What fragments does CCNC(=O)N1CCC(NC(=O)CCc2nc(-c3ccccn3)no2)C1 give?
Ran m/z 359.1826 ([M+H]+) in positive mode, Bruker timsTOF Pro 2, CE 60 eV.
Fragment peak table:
68.0501 3
70.0654 22
78.0339 32
81.0446 3
82.0294 4
85.0396 4
87.0918 3
96.0445 3
105.0450 6
113.0712 4
120.0559 100
121.0396 6
141.0653 2
167.0817 6
174.0657 6
201.0778 7
